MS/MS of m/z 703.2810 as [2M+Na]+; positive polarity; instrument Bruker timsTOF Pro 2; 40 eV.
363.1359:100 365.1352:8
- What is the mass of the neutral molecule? 340.1457
- What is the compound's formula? C16H24N2O4S
